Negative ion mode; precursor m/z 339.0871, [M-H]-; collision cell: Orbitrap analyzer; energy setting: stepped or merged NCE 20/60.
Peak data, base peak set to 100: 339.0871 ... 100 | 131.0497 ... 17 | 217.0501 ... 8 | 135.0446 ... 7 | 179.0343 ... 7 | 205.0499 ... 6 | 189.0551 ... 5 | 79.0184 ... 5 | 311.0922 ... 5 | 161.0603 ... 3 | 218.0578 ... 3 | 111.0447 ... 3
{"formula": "C19H16O6", "smiles": "Cc1c(O)c(C)c2occ(Cc3ccc4c(c3)OCO4)c(=O)c2c1O", "name": "Methylophiopogonone A"}
